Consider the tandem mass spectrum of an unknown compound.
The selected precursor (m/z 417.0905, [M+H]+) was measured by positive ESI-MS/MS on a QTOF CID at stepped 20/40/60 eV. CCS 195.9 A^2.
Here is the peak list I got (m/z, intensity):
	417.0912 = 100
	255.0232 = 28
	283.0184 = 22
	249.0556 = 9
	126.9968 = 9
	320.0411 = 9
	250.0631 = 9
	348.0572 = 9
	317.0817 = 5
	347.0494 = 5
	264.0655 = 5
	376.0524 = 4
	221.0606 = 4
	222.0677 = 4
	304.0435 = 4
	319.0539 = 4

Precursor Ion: C23H17N2O4S+
Formula: C23H16N2O4S
Rdbe: 17
Smiles: C=CCOc1cccc(C2c3c(oc4ccccc4c3=O)C(=O)N2c2nccs2)c1
